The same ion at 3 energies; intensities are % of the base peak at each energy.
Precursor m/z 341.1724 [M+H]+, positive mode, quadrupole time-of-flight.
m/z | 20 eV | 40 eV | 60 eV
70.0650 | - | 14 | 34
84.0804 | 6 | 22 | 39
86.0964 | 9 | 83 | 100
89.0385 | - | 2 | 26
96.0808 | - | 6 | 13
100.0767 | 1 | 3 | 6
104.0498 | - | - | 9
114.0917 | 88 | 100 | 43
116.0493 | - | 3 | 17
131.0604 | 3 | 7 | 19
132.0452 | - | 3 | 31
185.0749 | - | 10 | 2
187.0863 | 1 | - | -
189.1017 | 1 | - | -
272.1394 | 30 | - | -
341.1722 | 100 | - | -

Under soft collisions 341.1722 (C17H21N6O2+) leads; under hard collisions 86.0964 (C5H12N+) leads.
Major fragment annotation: 272.1394 C15H18N3O2+, 131.0604 C8H7N2+, 114.0917 C6H12NO+, 96.0808 C6H10N+, 89.0385 C7H5+, 86.0964 C5H12N+, 84.0804 C5H10N+, 70.0650 C4H8N+. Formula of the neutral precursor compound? C17H20N6O2. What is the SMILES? CC1CN(C)CC(c2nc(-c3ccc(Cn4cncn4)cc3)no2)O1. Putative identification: (2R,6R)-2,4-dimethyl-6-(3-{4-[(1H-1,2,4-triazol-1-yl)methyl]phenyl}-1,2,4-oxadiazol-5-yl)morpholine.
